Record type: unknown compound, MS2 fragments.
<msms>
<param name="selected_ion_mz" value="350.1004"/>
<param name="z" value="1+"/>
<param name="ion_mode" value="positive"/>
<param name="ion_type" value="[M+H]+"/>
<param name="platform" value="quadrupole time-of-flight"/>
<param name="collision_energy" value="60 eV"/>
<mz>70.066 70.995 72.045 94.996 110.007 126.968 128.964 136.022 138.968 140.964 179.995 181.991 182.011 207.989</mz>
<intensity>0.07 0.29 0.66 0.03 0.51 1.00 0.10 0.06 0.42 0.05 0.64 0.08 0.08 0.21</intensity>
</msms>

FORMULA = C16H19N3O2S2
SMILES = Cc1nc(-c2cccs2)sc1C(=O)N1CCCC1C(=O)N(C)C
